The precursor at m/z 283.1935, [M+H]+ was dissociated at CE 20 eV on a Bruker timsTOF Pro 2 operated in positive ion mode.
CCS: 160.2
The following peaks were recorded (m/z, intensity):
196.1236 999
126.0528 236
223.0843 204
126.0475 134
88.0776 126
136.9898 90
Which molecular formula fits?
C14H23FN4O
Which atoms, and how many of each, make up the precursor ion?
C14H24FN4O+
Rings/DBs:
5
Tentative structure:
CCC(CC)(CNc1ncc(F)cn1)N1CCOCC1
